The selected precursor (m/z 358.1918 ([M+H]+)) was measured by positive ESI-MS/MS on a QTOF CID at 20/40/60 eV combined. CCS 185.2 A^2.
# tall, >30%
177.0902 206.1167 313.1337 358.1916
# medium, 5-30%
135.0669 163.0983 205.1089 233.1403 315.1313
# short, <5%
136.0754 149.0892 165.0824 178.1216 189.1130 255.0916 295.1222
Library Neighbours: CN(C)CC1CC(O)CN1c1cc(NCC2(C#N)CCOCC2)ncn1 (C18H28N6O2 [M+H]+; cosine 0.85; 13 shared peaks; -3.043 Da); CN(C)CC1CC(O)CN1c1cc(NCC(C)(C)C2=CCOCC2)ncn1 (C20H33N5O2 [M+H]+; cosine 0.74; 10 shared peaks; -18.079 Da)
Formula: C15H27N5O3S
Fragments: 313.1337 C13H21N4O3S+; 233.1403 C12H17N4O+; 135.0669 C6H7N4+
Neutral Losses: C2H7N (dimethylamine or ethylamine) to 313.1337
Rdbe: 5
Groups: sulfone, alcohol, tertiary amine, pyrrolidine, pyrimidine
Smiles: CN(C)CC1CC(O)CN1c1cc(NCCCS(C)(=O)=O)ncn1
Name: (3R,5R)-5-[(dimethylamino)methyl]-1-{6-[(3-methanesulfonylpropyl)amino]pyrimidin-4-yl}pyrrolidin-3-ol
